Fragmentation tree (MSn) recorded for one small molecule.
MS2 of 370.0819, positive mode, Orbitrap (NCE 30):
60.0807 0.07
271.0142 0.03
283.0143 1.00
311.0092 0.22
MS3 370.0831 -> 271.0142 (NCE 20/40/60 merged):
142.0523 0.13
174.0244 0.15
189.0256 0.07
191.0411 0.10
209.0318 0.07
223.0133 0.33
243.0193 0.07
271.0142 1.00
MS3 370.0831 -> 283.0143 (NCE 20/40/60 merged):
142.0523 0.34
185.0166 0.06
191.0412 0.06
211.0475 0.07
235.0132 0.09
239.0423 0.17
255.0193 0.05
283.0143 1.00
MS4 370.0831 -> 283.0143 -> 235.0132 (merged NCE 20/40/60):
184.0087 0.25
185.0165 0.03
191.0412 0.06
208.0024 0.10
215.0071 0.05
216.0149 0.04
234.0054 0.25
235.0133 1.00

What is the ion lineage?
C16H15F3N3O2S+ -(C5H9NO)-> C11H6F3N2OS+
C16H15F3N3O2S+ -(C4H9NO)-> C12H6F3N2OS+ -(CHFO)-> C11H5F2N2S+
Q: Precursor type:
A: [M+H]+
Q: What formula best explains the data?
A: C16H14F3N3O2S
Q: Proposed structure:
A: CCCNC(=O)CSc1nc(-c2ccco2)cc(C(F)(F)F)c1C#N
